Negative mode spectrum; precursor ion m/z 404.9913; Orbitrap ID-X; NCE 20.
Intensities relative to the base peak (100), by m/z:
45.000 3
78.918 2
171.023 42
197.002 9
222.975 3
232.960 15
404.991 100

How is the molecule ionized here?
[M-H]-
State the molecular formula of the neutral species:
C17H15BrN2O3S
Interpreted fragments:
197.002 C7H5N2O3S-, 171.023 C6H7N2O2S-
Double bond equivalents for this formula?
11
Which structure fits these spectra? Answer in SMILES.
NS(=O)(=O)c1cccc(NC(=O)C2C3Cc4c(Br)cccc4C32)c1
